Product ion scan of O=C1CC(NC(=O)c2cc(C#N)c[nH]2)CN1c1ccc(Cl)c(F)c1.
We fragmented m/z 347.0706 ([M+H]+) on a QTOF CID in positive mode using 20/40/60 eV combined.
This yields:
# BIG PEAKS (>30%)
212.0278
# MID-SIZE PEAKS (5-30%)
128.9906; 148.0561; 156.0014; 184.0328
# SMALL PEAKS (<5%)
135.0483; 156.9990; 177.0590; 347.0713
